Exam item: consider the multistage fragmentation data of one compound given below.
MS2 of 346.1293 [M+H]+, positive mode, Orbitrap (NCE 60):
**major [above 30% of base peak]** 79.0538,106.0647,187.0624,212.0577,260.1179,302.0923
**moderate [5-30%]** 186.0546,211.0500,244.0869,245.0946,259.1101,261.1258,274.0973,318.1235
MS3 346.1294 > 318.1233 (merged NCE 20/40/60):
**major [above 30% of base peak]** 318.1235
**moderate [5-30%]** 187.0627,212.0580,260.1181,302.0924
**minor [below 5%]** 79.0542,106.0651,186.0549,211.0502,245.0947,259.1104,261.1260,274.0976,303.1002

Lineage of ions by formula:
C19H16N5O2+ -(N2)-> C19H16N3O2+
- Formula: C19H15N5O2
- Suggested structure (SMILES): Cc1ccc(-n2nnnc2-c2cnc3cc4c(cc3c2C)OCO4)cc1
